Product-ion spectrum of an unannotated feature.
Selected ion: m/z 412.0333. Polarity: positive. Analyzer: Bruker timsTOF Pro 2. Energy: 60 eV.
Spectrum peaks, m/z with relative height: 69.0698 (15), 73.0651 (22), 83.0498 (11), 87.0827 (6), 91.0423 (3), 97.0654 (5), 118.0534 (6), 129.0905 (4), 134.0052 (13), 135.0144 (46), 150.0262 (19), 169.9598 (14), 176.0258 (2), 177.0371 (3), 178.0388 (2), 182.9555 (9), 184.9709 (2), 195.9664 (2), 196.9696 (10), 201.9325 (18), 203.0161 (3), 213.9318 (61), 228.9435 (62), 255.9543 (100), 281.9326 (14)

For [M+H]+ the neutral molecule weighs 412.0333 - 1.0073 = 411.0260.
Allowing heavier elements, C16H18BrN3O3S fits at +1.9 ppm (RDBE 9).
Fragment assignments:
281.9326 C9H5BrN3OS+, loss of C7H14O2
255.9543 C8H7BrN3S+, loss of C8H12O3
83.0498 C5H7O+, loss of C11H12BrN3O2S
73.0651 C4H9O+, loss of C12H10BrN3O2S
69.0698 C5H9+, loss of C11H10BrN3O3S
Product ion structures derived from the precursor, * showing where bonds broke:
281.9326 *C(=O)Nc1nc(-c2ccc(Br)cn2)cs1
255.9543 *Nc1nc(-c2ccc(Br)cn2)cs1
69.0698 *CC(C)(C)C*
Note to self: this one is c1cc(Br)cnc1-c1csc(NC(=O)CC(C)(C)CC(=O)OC)n1, C16H18BrN3O3S.
